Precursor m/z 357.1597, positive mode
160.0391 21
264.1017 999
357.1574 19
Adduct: [M+H]+
Formula: C23H20N2O2
Fragments: 264.1017 C17H14NO2+
Smiles: CC1Cc2cc(C3Nc4ccccc4C(=O)N3c3ccccc3)ccc2O1
Instrument: Orbitrap ID-X
Collision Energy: NCE 30%
